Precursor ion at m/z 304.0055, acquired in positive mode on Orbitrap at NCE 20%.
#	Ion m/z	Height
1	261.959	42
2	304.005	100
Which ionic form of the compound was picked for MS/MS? [M+H]+
Neutral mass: 302.9981
Based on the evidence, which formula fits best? C8H10IN5
Which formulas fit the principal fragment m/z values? 261.959 C5H5IN5+
Which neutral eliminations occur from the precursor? C3H6 (propene) to 261.959
What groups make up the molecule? pyrazole, pyrimidine
SMILES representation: CC(C)n1nc(I)c2c(N)ncnc21
